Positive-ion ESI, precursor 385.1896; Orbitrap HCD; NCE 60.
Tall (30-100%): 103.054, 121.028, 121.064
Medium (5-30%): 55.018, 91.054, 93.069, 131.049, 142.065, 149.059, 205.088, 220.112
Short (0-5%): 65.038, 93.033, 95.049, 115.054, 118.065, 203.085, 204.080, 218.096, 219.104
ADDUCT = [M+H]+
FORMULA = C25H24N2O2
FRAGMENTS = 121.064 C8H9O+; 121.028 C7H5O2+; 103.054 C8H7+
SMILES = C(CNC(=O)c1ccccc1OCC)(c1ccccc1)c1c[nH]c2ccccc12
NAME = 2-ethoxy-N-[2-(1H-indol-3-yl)-2-phenylethyl]benzamide
